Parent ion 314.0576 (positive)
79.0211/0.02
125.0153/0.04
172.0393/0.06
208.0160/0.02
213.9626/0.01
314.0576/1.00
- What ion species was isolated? [M+H]+
- Give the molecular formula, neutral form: C17H12ClNO3
- Give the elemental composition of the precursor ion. C17H13ClNO3+
- Fragment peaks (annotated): 172.0393 C10H6NO2+; 125.0153 C7H6Cl+
- Proposed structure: O=C(OCc1ccc(Cl)cc1)c1cc(=O)[nH]c2ccccc12
- MS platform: Orbitrap ID-X
- CE: NCE 20
